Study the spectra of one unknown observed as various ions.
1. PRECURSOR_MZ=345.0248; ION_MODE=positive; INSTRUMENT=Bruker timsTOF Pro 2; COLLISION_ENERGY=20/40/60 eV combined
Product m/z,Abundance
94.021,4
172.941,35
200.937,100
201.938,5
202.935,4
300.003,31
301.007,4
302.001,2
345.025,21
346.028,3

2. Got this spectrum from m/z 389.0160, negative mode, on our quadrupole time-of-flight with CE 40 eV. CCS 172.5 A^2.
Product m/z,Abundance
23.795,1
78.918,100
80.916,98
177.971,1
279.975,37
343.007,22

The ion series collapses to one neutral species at 344.0175 from 345.0248 as [M+H]+, 344.0178 from 389.0160 as [M+HCOO]-.
{"formula": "C13H14BrFN2O3", "fragments": "from the [M+HCOO]- precursor, 343.007 C13H13BrFN2O3-, 279.975 C12H8BrFNO-, 78.918 Br-", "smiles": "NC(=O)C1(O)CCCN(C(=O)c2cc(F)ccc2Br)C1"}
